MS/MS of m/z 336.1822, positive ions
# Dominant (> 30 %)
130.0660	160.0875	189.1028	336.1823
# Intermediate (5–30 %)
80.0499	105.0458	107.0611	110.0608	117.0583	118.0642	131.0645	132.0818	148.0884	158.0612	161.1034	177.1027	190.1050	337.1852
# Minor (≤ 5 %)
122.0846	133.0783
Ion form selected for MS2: [M+H]+. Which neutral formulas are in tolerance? C19H21N5O (+0.9 ppm), C18H26ClN3O (-4.5 ppm), C12H26N5O4P (+8.0 ppm), C13H25F4NO4 (+8.8 ppm), C17H31Cl2NO (-10.0 ppm); 29 CHNOPSFCl formulas within 10 ppm. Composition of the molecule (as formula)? C19H21N5O. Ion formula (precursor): C19H22N5O+. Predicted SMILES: N#Cc1c(C)cc(C)nc1NCC1CC(=O)N(C)C1c1ccncc1. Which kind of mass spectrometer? Bruker timsTOF Pro 2. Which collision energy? 20/40/60 eV combined. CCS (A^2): 185.5.
